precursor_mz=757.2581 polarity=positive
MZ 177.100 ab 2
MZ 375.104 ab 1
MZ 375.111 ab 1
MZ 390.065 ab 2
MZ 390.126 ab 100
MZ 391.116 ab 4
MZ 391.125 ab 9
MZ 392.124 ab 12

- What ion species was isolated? [2M+Na]+
- What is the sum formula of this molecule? C20H21N3O2S
- Translate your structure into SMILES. Cc1nc2cc(C(=O)NCC3(S(C)=O)CC3)ccc2n1-c1ccccc1
- Library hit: N-[(1-methanesulfinylcyclopropyl)methyl]-2-methyl-1-phenyl-1H-1,3-benzodiazole-5-carboxamide
- Which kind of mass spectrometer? Bruker timsTOF Pro 2
- Collision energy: 40 eV
- CCS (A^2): 270.7
